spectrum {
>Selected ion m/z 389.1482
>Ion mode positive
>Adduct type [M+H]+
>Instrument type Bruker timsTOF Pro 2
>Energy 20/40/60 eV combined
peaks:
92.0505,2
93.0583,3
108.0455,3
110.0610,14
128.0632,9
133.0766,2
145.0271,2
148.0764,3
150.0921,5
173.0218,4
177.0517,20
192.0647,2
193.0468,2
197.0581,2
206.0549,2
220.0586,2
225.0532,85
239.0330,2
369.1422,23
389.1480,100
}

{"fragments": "369.1422 C21H19F2N2O2+, 225.0532 C12H8F3O+", "formula": "C21H19F3N2O2", "rdbe": "12", "smiles": "FC(F)(F)c1ccc(-c2ccc(CNC3CCOC3c3cccnc3)o2)cc1"}
